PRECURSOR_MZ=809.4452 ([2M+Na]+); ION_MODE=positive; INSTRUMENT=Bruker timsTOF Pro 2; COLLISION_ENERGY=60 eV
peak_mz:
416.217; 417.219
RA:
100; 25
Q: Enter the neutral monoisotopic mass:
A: 393.2277
Q: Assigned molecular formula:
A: C21H27N7O
Q: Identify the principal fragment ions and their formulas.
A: 416.217 C21H27N7NaO+
